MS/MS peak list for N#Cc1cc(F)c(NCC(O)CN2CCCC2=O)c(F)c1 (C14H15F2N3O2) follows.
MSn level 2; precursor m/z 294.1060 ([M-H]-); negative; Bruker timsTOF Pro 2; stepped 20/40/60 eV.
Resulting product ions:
#Ion m/z,rel_int (%),ion
84.0456,15,C4H6NO-
98.0035,7,C7N-
113.0143,4,C7HN2-
118.0104,54,C7HFN-
133.0206,5,C7H2FN2-
136.0204,17,
138.0165,32,C7H2F2N-
150.0237,35,
153.0268,44,C7H3F2N2-
169.0408,16,C10H5N2O-
189.0470,88,C10H6FN2O-
274.1002,100,C14H13FN3O2-
